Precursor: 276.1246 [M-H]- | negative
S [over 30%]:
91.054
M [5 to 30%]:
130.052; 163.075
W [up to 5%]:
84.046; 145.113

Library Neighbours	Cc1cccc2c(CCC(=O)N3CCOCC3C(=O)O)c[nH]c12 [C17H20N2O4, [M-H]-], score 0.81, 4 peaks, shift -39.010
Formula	C15H19NO4
Name	4-(4-phenylbutanoyl)morpholine-3-carboxylic acid
Smiles	c1ccccc1CCCC(=O)N1CCOCC1C(=O)O
Instrument	Bruker timsTOF Pro 2
Collision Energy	60 eV
Ccs	251.7
